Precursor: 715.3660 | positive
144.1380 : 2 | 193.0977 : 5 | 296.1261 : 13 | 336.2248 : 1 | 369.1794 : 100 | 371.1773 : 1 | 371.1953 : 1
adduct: [2M+Na]+
formula: C19H26N2O4
precursor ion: C38H52N4NaO8+
name: 2-[1-(4-cyclobutoxybenzoyl)-3-hydroxypiperidin-3-yl]-N-methylacetamide
smiles: CNC(=O)CC1(O)CCCN(C(=O)c2ccc(OC3CCC3)cc2)C1
instrument: Bruker timsTOF Pro 2
collision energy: 60 eV
ccs: 275.4
